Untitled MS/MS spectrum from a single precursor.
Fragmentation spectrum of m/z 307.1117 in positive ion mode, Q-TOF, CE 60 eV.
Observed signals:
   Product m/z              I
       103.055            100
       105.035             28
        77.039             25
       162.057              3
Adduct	[M+H]+
Precursor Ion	C15H19N2O3S+
Formula	C15H18N2O3S
Groups	tertiary amine, benzene ring
Smiles	CN(Cc1ncc(-c2ccccc2)o1)C1CCS(=O)(=O)C1
